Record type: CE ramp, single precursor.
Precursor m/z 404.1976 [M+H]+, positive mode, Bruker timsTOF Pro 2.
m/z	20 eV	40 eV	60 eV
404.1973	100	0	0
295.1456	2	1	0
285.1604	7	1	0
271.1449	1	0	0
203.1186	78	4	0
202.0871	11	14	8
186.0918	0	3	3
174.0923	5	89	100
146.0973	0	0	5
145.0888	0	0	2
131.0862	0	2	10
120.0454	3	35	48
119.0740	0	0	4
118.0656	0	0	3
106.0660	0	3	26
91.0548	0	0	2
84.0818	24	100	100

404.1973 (C24H26N3O3+) dominates at low energy and 174.0923 (C11H12NO+) at high energy.
Best-fit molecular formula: C24H25N3O3
Which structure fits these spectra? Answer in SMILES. O=C1CCCN1c1ccc(CC(=O)N2CCCCC2c2nc3ccccc3o2)cc1
